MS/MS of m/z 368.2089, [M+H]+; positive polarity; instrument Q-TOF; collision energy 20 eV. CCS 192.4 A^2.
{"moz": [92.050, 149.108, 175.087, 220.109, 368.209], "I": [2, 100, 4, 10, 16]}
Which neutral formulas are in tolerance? C14H31Cl2N7 (-0.5 ppm), C11H27FN9O2P (+1.9 ppm), C20H25N5O2 (+2.2 ppm), C19H29NO6 (+5.8 ppm), C17H35ClNO3P (-7.3 ppm); 34 CHNOPSFCl formulas within 10 ppm
So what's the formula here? C20H25N5O2
Note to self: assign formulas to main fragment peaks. 220.109 C11H14N3O2+; 175.087 C10H11N2O+; 149.108 C9H13N2+
Key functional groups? urea; pyridine; morpholine
What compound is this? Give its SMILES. O=C(NCc1ccnc(N2CCOCC2)c1)N(Cc1ccccn1)C1CC1
Compound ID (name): 1-cyclopropyl-3-{[2-(morpholin-4-yl)pyridin-4-yl]methyl}-1-[(pyridin-2-yl)methyl]urea
